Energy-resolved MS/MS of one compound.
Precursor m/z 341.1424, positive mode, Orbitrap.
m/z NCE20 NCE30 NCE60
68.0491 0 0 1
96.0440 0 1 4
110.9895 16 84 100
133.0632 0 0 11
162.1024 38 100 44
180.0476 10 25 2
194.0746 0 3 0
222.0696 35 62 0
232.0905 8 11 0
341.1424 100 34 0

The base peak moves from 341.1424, C18H21N4OS+, at the lowest energy to 110.9895, C5H3OS+, at the highest.
Adduct	[M+H]+
Fragments	180.0476 C9H10NOS+, 162.1024 C9H12N3+, 133.0632 C7H7N3+, 110.9895 C5H3OS+
Formula	C18H20N4OS
Smiles	CCCc1nc2cccnc2n1C1CCN(C(=O)c2ccsc2)C1
Name	3-{2-PROPYL-3H-IMIDAZO[4,5-B]PYRIDIN-3-YL}-1-(THIOPHENE-3-CARBONYL)PYRROLIDINE
